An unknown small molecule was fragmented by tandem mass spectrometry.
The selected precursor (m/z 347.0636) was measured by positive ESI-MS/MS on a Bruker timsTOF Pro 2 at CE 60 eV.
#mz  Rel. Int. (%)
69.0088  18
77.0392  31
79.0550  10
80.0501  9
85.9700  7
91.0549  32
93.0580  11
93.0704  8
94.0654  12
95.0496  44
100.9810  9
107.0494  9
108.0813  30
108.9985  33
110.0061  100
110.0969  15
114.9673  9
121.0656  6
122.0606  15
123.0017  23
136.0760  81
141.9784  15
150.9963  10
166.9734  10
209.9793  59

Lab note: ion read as [M+H]+, so M = 347.0636 - 1.0073 = 346.0563 Da.
10 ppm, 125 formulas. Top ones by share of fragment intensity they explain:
C10H17F2N2O5PS -0.2 ppm, 97%
C11H17ClF2N2O4S -0.7 ppm, 96%
C9H13F3N4O5S +1.3 ppm, 97%
C15H14N4O2S2 +1.5 ppm, 100%
C12H15FN4O3S2 -1.8 ppm, 100%
Tie-break: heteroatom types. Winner C15H14N4O2S2 (+1.5 ppm, RDBE 11); runner-up C12H15FN4O3S2 needs more element kinds.
Fragments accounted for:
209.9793 C7H4N3OS2+, loss of C8H11NO
136.0760 C8H10NO+, loss of C7H5N3OS2
122.0606 C7H8NO+, loss of C8H7N3OS2
110.0969 C7H12N+, loss of C8H3N3O2S2
108.0813 C7H10N+, loss of C8H5N3O2S2
95.0496 C6H7O+, loss of C9H8N4OS2
91.0549 C7H7+, loss of C8H8N4O2S2
77.0392 C6H5+, loss of C9H10N4O2S2
69.0088 C2HN2O+, loss of C13H14N2OS2
Matched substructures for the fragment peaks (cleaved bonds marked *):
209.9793 *C(=O)Nc1nnc(-c2ccsc2)s1
136.0760 *N1CCCc2occc2C1
What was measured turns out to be N1(C(=O)Nc2nnc(-c3ccsc3)s2)CCCc2occc2C1, i.e. C15H14N4O2S2.
